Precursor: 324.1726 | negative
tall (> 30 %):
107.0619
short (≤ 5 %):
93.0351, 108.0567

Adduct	[M-H]-
Neutral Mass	325.1790
Formula	C19H23N3O2
Name	1-{[2-(cyclopentyloxy)phenyl]methyl}-3-(3-methylpyridin-4-yl)urea
Smiles	Cc1cnccc1NC(=O)NCc1ccccc1OC1CCCC1
Instrument	Bruker timsTOF Pro 2
Collision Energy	60 eV
Ccs	183.5
